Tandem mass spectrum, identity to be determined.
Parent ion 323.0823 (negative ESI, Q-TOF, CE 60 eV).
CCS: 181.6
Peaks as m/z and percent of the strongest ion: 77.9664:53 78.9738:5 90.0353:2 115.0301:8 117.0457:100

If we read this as [M-H]-, the neutral should be 323.0823 + 1.0073 = 324.0896 Da.
Formula: C13H16N4O4S, +1.1 ppm, RDBE 8 (one of 71 candidates at 10 ppm).
Fragment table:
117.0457 C7H5N2-, loss of C6H10N2O4S
115.0301 C7H3N2-, loss of C6H12N2O4S
78.9738 HNO2S-, loss of C13H14N3O2
77.9664 NO2S-, loss of C13H15N3O2
Assign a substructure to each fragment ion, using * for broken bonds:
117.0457 *c1nc(*)n2ccccc12
115.0301 *c1nc(*)n2ccccc12
78.9738 *S(N)(=O)=O
77.9664 *S(N)(=O)=O
The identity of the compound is NS(=O)(=O)c1nc(C(=O)NCC(O)C2CC2)n2ccccc12, formula C13H16N4O4S.
